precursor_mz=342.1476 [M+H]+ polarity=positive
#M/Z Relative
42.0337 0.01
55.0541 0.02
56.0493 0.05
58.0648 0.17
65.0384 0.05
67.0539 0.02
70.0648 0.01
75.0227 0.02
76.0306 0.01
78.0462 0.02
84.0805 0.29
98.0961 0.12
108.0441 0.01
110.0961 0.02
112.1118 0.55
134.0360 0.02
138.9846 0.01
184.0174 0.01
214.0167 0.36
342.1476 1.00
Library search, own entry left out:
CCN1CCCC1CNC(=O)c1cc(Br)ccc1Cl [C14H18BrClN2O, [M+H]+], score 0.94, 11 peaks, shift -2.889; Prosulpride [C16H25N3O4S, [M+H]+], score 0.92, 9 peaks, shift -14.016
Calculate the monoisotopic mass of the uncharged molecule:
341.1409
Write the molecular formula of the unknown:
C15H23N3O4S
Major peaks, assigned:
214.0167 C8H8NO4S+; 112.1118 C7H14N+; 98.0961 C6H12N+; 84.0805 C5H10N+; 58.0648 C3H8N+
Superclass/class:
Benzene and substituted derivatives / Benzenesulfonamides
Inferred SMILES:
C1CCN(CC)C1CNC(=O)c1cc(S(N)(=O)=O)ccc1OC
Exam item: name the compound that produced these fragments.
Levosulpiride
Instrument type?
Orbitrap ID-X, MSn scans merged into one pseudo-MS2
Energy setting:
NCE 15/20/40/45/60 merged
